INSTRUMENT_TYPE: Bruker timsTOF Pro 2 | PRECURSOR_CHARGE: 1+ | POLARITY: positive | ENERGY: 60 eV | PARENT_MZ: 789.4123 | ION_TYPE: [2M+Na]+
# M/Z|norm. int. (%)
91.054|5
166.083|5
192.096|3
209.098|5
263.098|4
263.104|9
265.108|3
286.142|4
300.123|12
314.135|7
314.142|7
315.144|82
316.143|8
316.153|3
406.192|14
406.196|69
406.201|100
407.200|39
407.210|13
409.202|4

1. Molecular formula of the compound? C23H29NO4
2. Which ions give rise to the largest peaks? 406.196 C23H29NNaO4+; 314.142 C18H20NO4+; 314.135 C16H21NNaO4+; 263.104 C16H16NaO2+; 166.083 C7H13NNaO2+
3. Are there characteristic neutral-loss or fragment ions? 91.054 = benzyl/tropylium
4. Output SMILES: COc1cc(C(C)NC(=O)CC2CCCCO2)ccc1OCc1ccccc1
5. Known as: N-{1-[4-(benzyloxy)-3-methoxyphenyl]ethyl}-2-(oxan-2-yl)acetamide
